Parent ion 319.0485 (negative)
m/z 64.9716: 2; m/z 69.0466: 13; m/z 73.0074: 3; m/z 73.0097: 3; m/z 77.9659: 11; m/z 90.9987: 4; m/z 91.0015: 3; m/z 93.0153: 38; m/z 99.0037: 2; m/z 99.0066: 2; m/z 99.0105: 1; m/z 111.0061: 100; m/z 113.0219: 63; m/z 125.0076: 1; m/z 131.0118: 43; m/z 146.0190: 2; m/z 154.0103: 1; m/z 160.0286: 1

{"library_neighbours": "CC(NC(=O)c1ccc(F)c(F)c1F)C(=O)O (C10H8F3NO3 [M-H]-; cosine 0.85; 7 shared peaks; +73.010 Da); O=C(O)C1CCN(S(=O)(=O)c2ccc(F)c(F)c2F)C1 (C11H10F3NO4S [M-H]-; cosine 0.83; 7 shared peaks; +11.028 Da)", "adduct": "[M-H]-", "neutral_mass": "320.0555", "formula": "C11H11F3N4O2S", "smiles": "c1(F)c(F)ccc(S(=O)(=O)NCc2nncn2CC)c1F", "instrument": "Bruker timsTOF Pro 2", "collision_energy": "60 eV", "ccs": "162.9"}
